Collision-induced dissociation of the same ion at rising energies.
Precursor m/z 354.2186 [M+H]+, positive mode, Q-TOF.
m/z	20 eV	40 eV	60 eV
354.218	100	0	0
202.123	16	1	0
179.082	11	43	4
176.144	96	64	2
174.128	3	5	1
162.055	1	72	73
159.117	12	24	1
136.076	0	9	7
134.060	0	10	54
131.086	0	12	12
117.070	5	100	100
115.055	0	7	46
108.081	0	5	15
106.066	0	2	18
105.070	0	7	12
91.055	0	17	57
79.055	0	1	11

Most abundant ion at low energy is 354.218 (C21H28N3O2+); at high energy it is 117.070 (C9H9+).
1. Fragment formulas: 202.123 C13H16NO+; 179.082 C9H11N2O2+; 176.144 C12H18N+; 162.055 C9H8NO2+; 159.117 C12H15+; 134.060 C8H8NO+; 131.086 C10H11+; 117.070 C9H9+
2. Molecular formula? C21H27N3O2
3. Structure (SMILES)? CCc1c(C(=O)N2C(C)CC(c3ccccc3)C2C)[nH]c(C)c1C(N)=O
4. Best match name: 5-(2,5-dimethyl-3-phenylpyrrolidine-1-carbonyl)-4-ethyl-2-methyl-1H-pyrrole-3-carboxamide
